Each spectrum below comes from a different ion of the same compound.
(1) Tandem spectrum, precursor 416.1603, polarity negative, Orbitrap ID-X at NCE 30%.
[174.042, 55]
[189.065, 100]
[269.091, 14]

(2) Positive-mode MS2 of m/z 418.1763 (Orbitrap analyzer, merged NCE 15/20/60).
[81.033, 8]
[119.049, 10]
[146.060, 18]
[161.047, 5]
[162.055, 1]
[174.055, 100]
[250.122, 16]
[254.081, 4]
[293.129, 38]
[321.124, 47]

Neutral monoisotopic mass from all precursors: 417.1676 from 416.1603 as [M-H]-, 417.1690 from 418.1763 as [M+H]+.
Question: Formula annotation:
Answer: C24H23N3O4
Question: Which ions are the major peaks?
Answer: from the [M-H]- precursor, 269.091 C15H13N2O3-; 189.065 C10H9N2O2-; 174.042 C9H6N2O2-
Question: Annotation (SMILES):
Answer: COc1ccc2cc(C(=O)NC(Cc3ccccc3)C(=O)NCc3ccco3)[nH]c2c1
